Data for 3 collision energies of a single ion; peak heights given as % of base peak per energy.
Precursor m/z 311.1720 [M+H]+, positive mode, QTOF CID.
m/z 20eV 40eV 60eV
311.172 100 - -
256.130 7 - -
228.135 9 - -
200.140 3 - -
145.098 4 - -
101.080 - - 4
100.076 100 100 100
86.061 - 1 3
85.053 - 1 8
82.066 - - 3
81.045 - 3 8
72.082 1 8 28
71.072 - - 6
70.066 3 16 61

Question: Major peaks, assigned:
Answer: 100.076 C5H10NO+; 72.082 C4H10N+; 70.066 C4H8N+
Question: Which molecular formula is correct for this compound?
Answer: C14H22N4O4
Question: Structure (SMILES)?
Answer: o1nc(CC)nc1COC1CN(C(=O)C2CN(C)CCO2)C1
